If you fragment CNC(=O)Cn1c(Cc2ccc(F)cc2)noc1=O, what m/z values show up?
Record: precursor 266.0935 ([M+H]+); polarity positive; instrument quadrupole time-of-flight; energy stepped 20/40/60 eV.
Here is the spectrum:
135.0488   100.0
163.0681   93.1 [C9H8FN2+]
109.0454   68.7 [C7H6F+]
124.0564   16.3
108.0374   15.9 [C7H5F+]
191.0622   11.5 [C10H8FN2O+]
83.0297   11.2
207.0577   8.6 [C10H8FN2O2+]
150.0600   7.5 [C8H7FN2+]
107.0299   7.4 [C7H4F+]
122.0407   3.6
146.0406   3.6
